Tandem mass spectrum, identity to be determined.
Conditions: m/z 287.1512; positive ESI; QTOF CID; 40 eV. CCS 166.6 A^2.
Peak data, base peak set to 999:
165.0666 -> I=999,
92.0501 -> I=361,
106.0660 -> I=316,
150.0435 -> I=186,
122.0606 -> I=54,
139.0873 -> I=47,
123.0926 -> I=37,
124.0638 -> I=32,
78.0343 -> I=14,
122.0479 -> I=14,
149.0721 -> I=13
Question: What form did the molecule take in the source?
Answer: [M+H]+
Question: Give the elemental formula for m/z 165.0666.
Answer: C8H9N2O2+
Question: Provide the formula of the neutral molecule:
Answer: C15H18N4O2
Question: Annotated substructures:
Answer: methoxy; urea; pyridine
Question: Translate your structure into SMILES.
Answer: COc1ccc(C)nc1NC(=O)NC(C)c1ccccn1
